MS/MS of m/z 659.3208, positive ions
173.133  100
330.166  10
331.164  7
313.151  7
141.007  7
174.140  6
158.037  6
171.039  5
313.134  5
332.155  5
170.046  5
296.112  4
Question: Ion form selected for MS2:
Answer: [2M+H]+
Question: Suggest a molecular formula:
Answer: C18H23N3OS
Question: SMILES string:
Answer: Cc1cccc(C2CCCCN2C(=O)c2csc(CN)n2)c1C
Question: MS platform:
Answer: Bruker timsTOF Pro 2
Question: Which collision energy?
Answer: 40 eV
Question: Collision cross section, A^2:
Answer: 249.3
